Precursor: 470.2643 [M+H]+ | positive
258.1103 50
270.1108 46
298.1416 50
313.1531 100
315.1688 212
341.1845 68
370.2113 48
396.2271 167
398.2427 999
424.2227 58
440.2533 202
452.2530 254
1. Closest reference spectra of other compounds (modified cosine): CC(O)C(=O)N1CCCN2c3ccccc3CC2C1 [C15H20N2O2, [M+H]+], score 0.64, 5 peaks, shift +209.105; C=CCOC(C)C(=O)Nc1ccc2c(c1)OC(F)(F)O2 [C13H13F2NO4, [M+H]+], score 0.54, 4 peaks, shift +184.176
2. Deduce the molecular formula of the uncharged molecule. C22H31N9O3
3. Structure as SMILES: CCn1nc(C2CCN(C(=O)CCO)CC2)nc1-c1cnc(N)c(-c2nnc(C(C)(C)C)o2)n1
4. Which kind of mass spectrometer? Orbitrap ID-X
5. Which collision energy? NCE 45
